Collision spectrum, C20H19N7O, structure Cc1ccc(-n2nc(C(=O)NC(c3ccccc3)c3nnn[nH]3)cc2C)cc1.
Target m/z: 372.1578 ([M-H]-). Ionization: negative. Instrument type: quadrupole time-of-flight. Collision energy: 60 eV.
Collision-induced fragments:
mass_to_charge 64.019; ab 4; ion C4H2N-
mass_to_charge 106.067; ab 100; ion C7H8N-
mass_to_charge 130.066; ab 8
mass_to_charge 171.093; ab 37; ion C11H11N2-
Ion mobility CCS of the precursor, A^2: 208.6
